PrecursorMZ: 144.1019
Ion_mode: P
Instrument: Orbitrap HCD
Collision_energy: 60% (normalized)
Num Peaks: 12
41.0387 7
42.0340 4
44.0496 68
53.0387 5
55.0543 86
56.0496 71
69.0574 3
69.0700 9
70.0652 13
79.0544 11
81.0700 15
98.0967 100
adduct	[M+H]+
formula	C7H13NO2
name	azepane-2-carboxylic acid
smiles	O=C(O)C1CCCCCN1
